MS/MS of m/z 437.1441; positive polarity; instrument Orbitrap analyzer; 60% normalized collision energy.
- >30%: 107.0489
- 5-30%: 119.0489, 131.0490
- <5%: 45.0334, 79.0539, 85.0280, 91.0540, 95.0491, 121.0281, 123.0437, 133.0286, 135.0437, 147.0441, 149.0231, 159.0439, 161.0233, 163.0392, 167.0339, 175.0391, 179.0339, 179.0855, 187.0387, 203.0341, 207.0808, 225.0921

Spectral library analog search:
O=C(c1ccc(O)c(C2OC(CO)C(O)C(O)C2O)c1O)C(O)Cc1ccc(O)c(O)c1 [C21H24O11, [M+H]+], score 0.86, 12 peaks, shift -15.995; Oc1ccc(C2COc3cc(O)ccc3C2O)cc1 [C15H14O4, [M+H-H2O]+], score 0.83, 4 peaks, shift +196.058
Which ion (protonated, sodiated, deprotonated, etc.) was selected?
[M+H]+
Predicted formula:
C21H24O10
MS2 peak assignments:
179.0339 C9H7O4+, 147.0441 C9H7O2+, 131.0490 C9H7O+, 119.0489 C8H7O+, 107.0489 C7H7O+, 91.0540 C7H7+
Which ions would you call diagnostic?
107.0489 = hydroxybenzyl, 91.0540 = benzyl/tropylium
Assigned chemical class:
Chalcones and dihydrochalcones
Biosynthetic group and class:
Shikimates and Phenylpropanoids; Flavonoids; Chalcones
Q: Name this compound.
Coatlin A
Structure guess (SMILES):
O=C(c1ccc(O)c(C2OC(CO)C(O)C(O)C2O)c1O)C(O)Cc1ccc(O)cc1
Which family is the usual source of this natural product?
Fabaceae
